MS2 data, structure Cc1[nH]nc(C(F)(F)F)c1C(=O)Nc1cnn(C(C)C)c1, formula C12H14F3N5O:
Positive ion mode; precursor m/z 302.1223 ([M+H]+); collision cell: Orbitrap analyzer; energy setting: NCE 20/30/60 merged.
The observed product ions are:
peak_list <- data.frame(mz = c(144.0555, 177.0271, 220.0632, 240.0695, 260.0756, 302.1224),
  intensity = c(23, 65, 82, 30, 100, 78))
